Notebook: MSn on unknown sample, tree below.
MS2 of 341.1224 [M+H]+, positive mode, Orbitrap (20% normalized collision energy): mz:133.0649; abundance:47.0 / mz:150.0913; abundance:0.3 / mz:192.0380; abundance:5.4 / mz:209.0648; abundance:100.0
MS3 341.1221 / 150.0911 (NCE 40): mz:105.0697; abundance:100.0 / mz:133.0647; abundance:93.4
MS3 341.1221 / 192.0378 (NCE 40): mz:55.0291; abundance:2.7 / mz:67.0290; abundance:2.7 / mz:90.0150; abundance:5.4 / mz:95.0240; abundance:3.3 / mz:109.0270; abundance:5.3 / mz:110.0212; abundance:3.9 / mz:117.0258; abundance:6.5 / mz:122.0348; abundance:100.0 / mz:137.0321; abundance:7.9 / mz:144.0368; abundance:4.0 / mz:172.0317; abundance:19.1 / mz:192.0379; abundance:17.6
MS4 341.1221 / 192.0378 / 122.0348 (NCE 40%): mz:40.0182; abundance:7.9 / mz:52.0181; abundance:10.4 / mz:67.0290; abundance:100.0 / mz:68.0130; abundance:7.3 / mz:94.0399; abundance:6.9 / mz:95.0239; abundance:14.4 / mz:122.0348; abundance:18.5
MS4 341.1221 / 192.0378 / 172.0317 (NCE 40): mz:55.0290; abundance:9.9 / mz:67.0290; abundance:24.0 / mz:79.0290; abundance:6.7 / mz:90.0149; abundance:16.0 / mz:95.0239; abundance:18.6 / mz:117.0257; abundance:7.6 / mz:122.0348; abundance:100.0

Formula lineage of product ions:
C15H16F3N4O2+, minus C6H4F3N3O gives C9H12NO+
C15H16F3N4O2+, minus C9H11NO gives C6H5F3N3O+, minus CHF3 gives C5H4N3O+
C15H16F3N4O2+, minus C9H11NO gives C6H5F3N3O+, minus FH gives C6H4F2N3O+
- Best-fit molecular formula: C15H15F3N4O2
- Predicted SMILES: O=C(Nc1cnn(CC(F)(F)F)c1)NC1c2ccccc2CC1O
